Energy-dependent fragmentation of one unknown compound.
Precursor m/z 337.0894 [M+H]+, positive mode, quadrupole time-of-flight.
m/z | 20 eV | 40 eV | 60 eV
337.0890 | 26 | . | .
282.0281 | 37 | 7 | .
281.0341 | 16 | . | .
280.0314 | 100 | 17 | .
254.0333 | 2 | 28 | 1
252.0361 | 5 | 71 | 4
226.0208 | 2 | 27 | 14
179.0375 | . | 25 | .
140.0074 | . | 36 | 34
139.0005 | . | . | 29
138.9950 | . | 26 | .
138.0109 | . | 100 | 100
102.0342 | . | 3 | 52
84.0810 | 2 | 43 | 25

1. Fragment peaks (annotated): 280.0314 C12H11ClN3OS+; 252.0361 C11H11ClN3S+; 226.0208 C9H9ClN3S+; 84.0810 C5H10N+
2. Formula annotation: C15H17ClN4OS
3. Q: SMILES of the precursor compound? CC(Sc1nnc(-c2ccccc2Cl)n1C)C(=O)NC1CC1
